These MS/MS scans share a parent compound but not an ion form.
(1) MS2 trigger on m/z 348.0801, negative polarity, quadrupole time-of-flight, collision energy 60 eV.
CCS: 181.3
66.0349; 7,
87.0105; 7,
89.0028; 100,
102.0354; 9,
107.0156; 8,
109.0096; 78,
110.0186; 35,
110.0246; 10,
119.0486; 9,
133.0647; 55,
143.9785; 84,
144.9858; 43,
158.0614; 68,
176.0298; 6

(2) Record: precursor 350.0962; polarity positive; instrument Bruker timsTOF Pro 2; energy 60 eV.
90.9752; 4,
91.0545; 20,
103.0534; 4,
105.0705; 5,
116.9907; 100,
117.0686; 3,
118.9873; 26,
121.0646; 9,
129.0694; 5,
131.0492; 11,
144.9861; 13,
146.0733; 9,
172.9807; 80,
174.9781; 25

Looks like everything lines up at 349.0874 from 348.0801 as [M-H]-, 349.0889 from 350.0962 as [M+H]+ neutral.
Formula: C18H17ClFNO3
Fragments: from the [M+H]+ precursor, 172.9807 C7H3ClFO2+, 144.9861 C6H3ClFO+, 131.0492 C9H7O+, 116.9907 C5H3ClF+, 91.0545 C7H7+
Smiles: COc1ccccc1C1CCN(C(=O)c2cc(F)cc(Cl)c2O)C1
Name: 2-chloro-4-fluoro-6-[3-(2-methoxyphenyl)pyrrolidine-1-carbonyl]phenol
